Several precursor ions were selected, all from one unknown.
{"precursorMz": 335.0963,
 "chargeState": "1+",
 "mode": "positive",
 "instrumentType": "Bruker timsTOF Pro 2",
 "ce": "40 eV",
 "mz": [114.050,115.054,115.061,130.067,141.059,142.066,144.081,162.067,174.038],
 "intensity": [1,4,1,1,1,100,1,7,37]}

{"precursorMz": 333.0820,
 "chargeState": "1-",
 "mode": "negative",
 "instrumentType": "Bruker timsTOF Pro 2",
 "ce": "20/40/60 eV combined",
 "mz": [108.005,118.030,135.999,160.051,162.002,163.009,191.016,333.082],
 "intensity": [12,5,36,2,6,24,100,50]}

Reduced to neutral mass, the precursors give 334.0890 from 335.0963 as [M+H]+, 334.0893 from 333.0820 as [M-H]-.
1. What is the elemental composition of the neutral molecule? C18H14N4OS
2. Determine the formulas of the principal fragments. from the [M+H]+ precursor, 174.038 C10H8NS+; 162.067 C8H8N3O+; 142.066 C10H8N+
3. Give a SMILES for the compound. Oc1ccccc1-c1nnc(SCc2ccc3ncccc3c2)[nH]1
4. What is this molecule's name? 2-(5-{[(quinolin-6-yl)methyl]sulfanyl}-4H-1,2,4-triazol-3-yl)phenol
